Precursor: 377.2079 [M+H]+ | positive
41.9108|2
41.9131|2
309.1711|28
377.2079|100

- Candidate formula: C21H24N6O
- Which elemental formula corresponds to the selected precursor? C21H25N6O+
- Propose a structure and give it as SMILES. COc1ccccc1-c1c(C)nn2c(NCCCn3ccnc3)cc(C)nc12
- MS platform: Orbitrap ID-X
- Collision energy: NCE 20%
